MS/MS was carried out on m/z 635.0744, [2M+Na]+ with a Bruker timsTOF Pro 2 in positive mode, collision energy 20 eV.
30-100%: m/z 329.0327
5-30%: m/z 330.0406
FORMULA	C12H10N4O4S
